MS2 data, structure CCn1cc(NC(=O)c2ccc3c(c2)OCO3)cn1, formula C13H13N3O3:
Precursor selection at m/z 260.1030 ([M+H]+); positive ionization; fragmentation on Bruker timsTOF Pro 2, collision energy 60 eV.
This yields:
121.029 (999)
149.024 (398)
65.039 (355)
91.018 (28)
133.029 (22)
77.039 (21)
CCS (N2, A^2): 163.2
